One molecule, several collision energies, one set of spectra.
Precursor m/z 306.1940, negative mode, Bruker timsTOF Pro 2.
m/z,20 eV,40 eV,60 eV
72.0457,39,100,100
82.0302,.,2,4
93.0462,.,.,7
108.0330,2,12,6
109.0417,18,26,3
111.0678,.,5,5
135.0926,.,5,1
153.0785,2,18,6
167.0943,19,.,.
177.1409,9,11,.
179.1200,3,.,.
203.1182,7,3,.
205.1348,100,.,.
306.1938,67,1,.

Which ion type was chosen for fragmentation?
[M-H]-
Which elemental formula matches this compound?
C15H25N5O2
What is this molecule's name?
N-methyl-N-[(1-{[(4-methylcyclohexyl)carbamoyl]methyl}-1H-1,2,3-triazol-4-yl)methyl]acetamide
Inferred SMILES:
CC(=O)N(C)Cc1cn(CC(=O)NC2CCC(C)CC2)nn1
